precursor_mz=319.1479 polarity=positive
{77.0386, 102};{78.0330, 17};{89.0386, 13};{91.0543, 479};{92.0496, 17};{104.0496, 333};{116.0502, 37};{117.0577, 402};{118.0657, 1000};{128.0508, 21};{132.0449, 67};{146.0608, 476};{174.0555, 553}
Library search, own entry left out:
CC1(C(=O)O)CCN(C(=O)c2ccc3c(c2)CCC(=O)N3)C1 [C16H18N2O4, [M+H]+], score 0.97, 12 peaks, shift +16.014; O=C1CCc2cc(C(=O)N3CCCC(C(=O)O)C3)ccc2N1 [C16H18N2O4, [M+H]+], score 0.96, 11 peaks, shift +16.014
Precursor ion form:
[M+H]+
Exact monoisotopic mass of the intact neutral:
318.1402
Possible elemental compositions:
C11H21F3N2O5 (+1.2 ppm), C17H22N2O2S (+1.3 ppm), C16H24ClFO3 (+2.6 ppm), C16H27ClO2S (-4.4 ppm), C9H18F4N6O2 (-6.6 ppm); 44 CHNOPSFCl formulas within 10 ppm
Top-ranked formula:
C17H22N2O2S
Assign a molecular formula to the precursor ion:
C17H23N2O2S+
Seeing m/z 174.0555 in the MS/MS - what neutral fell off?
C7H15NS
Enter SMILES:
CC(C)C1CN(C(=O)c2ccc3c(c2)CCC(=O)N3)CCS1
Which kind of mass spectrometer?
Bruker timsTOF Pro 2
Which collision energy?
60 eV
Collision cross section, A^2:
181.1
